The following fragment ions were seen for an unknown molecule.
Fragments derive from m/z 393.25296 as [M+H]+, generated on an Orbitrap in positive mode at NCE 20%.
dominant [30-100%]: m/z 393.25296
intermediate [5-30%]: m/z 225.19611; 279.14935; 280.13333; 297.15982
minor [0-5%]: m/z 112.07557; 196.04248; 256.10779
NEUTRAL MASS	392.2464
PRECURSOR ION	C25H33N2O2+
FRAGMENTS	297.15982 C18H21N2O2+, 280.13333 C18H18NO2+, 279.14935 C18H19N2O+, 225.19611 C13H25N2O+
FORMULA	C25H32N2O2
RDBE	11
GROUPS	amide, benzene ring, piperidine
NAME	N-CYCLOHEPTYL-1-[2-(NAPHTHALEN-1-YL)ACETYL]PIPERIDINE-3-CARBOXAMIDE
SMILES	O=C(NC1CCCCCC1)C1CCCN(C(=O)Cc2cccc3ccccc23)C1
